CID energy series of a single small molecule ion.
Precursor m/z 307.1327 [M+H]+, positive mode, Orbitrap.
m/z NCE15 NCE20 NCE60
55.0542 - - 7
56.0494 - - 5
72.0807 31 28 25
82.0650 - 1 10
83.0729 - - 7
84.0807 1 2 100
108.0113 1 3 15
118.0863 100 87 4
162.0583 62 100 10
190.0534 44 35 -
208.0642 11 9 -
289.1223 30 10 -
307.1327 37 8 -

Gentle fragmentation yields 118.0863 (C5H12NO2+) as the main ion, while stronger fragmentation makes 84.0807 (C5H10N+) the main ion.
Give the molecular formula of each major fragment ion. 289.1223 C12H21N2O4S+, 190.0534 C7H12NO3S+, 162.0583 C6H12NO2S+, 118.0863 C5H12NO2+, 108.0113 C2H6NO2S+, 84.0807 C5H10N+, 82.0650 C5H8N+, 72.0807 C4H10N+
What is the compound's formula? C12H22N2O5S
Suggested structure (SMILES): CCCN(CC(=O)O)C(=O)C1CCN(S(C)(=O)=O)CC1
